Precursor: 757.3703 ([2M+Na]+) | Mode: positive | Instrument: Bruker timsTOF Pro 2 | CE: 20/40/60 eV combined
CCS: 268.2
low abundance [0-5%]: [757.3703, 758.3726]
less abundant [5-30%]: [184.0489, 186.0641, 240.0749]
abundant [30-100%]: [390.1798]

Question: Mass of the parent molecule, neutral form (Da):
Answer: 367.1896
Question: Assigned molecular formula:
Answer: C21H25N3O3
Question: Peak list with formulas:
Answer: 390.1798 C21H25N3NaO3+; 240.0749 C11H11N3NaO2+; 184.0489 C8H7N3NaO+
Question: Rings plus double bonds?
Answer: 11
Question: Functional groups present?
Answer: amide; lactam; benzene ring; pyridine
Question: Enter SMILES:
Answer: Cc1ccc(C(C)C)c(OC(C)C(=O)N2CC(=O)Nc3c(C)ccnc32)c1
Question: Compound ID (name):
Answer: 8-methyl-4-{2-[5-methyl-2-(propan-2-yl)phenoxy]propanoyl}-1H,2H,3H,4H-pyrido[2,3-b]pyrazin-2-one
